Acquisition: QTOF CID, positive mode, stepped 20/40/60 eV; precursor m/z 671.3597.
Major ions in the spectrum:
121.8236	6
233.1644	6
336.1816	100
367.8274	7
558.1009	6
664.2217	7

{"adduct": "[2M+H]+", "formula": "C19H21N5O", "smiles": "CCCc1c(NC(=O)c2cnnc(C)c2)cnn1-c1ccc(C)cc1"}
